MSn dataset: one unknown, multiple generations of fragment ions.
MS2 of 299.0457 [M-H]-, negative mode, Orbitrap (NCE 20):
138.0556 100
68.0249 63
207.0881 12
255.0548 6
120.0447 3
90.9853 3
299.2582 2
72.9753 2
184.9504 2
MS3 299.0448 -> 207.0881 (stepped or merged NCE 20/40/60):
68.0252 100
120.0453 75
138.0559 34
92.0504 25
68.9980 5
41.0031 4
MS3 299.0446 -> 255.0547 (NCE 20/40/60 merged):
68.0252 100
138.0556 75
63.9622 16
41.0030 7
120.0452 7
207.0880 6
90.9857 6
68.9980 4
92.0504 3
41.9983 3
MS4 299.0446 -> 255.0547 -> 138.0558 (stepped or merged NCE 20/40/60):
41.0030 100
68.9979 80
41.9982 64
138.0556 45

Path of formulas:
C10H11N4O5S- -(CO3S)-> C9H11N4O2-
C10H11N4O5S- -(CO2)-> C9H11N4O3S- -(C2H3N3OS)-> C7H8NO2-
1. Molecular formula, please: C10H12N4O5S
2. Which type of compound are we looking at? Amino acids, peptides, and analogues
3. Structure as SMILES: CC1(Cn2ccnn2)C(C(=O)O)N2C(=O)CC2S1(=O)=O
4. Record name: Tazobactam
